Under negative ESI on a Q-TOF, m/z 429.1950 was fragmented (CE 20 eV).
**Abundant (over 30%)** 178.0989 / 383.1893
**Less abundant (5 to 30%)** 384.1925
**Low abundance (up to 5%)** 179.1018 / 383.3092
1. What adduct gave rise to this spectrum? [M+HCOO]-
2. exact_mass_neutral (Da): 384.1962
3. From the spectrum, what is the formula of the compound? C21H25FN4O2
4. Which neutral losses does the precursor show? CH2O2 (formic acid from the adduct) to 383.1893
5. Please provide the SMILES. O=C(Nc1ccc(N2CCOCC2)nc1)NC1(c2ccc(F)cc2)CCCC1
